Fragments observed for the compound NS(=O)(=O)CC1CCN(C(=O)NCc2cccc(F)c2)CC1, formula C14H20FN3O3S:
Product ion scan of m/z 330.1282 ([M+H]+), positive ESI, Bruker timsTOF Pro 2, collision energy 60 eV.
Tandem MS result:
{"mz_array": [69.070,70.065,77.038,79.055,81.070,82.065,83.030,84.081,89.038,96.082,98.097,109.045], "intensity_array": [4,12,4,16,15,8,17,4,3,3,69,100], "ion": ["C5H9+","C4H8N+","C6H5+","C6H7+","C6H9+","C5H8N+","","C5H10N+","C7H5+","C6H10N+","C6H12N+","C7H6F+"]}
CCS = 171.8
